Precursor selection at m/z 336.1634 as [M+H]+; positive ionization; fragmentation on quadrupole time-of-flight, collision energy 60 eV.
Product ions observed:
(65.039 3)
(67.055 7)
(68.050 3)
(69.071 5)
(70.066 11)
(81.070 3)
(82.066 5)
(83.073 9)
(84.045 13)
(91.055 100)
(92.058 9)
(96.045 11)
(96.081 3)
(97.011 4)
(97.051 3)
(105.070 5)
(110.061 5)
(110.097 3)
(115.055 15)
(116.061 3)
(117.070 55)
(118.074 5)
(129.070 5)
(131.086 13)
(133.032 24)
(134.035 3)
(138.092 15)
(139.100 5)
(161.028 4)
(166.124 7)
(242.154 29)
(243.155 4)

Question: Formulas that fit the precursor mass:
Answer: C18H23ClFN3 (-1.0 ppm), C18H25NO3S (+1.8 ppm), C15H23F2NO5 (+5.1 ppm), C17H28Cl2FN (-6.4 ppm); 38 CHNOPSFCl formulas within 10 ppm
Question: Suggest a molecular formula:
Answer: C18H25NO3S
Question: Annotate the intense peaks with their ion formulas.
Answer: 242.154 C16H20NO+; 117.070 C9H9+; 91.055 C7H7+
Question: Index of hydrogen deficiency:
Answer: 7
Question: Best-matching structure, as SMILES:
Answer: O=C(CC1CCS(=O)(=O)C1)N1CCCC1CCc1ccccc1
